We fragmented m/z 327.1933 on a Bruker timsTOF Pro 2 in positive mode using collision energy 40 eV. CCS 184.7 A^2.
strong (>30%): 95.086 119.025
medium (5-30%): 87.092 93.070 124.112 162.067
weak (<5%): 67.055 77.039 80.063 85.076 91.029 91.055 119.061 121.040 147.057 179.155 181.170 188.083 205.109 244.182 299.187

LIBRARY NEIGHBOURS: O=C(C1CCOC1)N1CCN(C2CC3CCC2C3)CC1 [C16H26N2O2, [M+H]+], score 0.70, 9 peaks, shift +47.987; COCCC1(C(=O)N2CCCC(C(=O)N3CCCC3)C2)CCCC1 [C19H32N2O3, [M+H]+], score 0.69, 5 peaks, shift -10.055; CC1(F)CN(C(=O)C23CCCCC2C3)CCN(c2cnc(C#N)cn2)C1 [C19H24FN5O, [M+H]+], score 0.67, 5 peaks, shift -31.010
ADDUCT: [M+H]+
FORMULA: C17H22N6O
FRAGMENTS: 124.112 C8H14N+, 95.086 C7H11+, 93.070 C7H9+, 87.092 C4H11N2+, 67.055 C5H7+
RDBE: 10
SMILES: O=C(c1ccc2nnnn2c1)N1CCN(C2CC3CCC2C3)CC1
